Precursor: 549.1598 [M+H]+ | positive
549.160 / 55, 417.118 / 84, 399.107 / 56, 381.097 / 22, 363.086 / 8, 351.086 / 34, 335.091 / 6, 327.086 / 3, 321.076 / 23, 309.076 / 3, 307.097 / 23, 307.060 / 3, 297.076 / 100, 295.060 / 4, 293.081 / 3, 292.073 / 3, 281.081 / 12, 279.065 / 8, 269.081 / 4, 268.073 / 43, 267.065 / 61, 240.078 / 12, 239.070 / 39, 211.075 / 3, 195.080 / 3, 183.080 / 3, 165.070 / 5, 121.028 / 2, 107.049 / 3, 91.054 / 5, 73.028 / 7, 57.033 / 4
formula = C26H28O13
class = Isoflavonoids
smiles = O=c1c(-c2ccc(O)cc2)coc2c(C3OC(COC4OCC(O)C(O)C4O)C(O)C(O)C3O)c(O)ccc12
name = Puerarin 6''-O-xyloside
instrument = Orbitrap ID-X, MSn scans merged into one pseudo-MS2
collision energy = NCE 20/30/40/60 merged
